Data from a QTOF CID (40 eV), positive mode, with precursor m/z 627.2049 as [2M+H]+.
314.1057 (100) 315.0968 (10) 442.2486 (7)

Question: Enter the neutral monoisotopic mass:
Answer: 313.0986
Question: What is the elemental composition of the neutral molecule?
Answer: C12H13F2N5O3
Question: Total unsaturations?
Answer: 8
